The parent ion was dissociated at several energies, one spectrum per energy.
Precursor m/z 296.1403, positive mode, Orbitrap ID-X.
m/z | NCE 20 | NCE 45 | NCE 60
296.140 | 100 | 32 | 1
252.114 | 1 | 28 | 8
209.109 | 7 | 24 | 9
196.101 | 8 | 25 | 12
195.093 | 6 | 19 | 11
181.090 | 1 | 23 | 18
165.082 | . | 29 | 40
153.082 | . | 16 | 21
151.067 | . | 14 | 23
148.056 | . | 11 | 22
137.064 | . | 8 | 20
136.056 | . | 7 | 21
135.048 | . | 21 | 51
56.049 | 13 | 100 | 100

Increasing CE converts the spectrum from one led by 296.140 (C14H19FN3O3+) to one led by 56.049 (C3H6N+).
Q: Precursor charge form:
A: [M+H]+
Q: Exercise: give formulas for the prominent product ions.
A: 252.114 C12H15FN3O2+, 209.109 C11H14FN2O+, 196.101 C10H13FN2O+, 195.093 C10H12FN2O+, 181.090 C10H12FNO+, 165.082 C9H10FN2+, 153.082 C8H10FN2+, 151.067 C8H8FN2+
Q: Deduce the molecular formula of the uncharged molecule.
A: C14H18FN3O3
Q: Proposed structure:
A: NCC1CN(c2ccc(N3CCOCC3)c(F)c2)C(=O)O1
